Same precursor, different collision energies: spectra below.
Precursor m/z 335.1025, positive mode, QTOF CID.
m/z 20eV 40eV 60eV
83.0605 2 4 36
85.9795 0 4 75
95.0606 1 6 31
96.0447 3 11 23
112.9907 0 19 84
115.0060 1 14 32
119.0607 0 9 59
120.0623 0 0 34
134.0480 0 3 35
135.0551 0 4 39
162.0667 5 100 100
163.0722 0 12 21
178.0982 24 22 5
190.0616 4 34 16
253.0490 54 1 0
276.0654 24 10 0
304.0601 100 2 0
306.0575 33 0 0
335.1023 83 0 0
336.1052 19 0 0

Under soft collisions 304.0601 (C13H11ClN5O2+) leads; under hard collisions 162.0667 (C8H8N3O+) leads.
How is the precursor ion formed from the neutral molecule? [M+H]+
Top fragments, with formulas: 304.0601 C13H11ClN5O2+; 276.0654 C12H11ClN5O+; 253.0490 C10H10ClN4O2+; 190.0616 C9H8N3O2+; 178.0982 C9H12N3O+; 162.0667 C8H8N3O+; 135.0551 C7H7N2O+; 119.0607 C7H7N2+
Which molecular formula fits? C14H15ClN6O2
Can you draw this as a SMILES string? CN1C(=O)CC(NC(=O)c2ncncc2Cl)C1c1ccnn1C
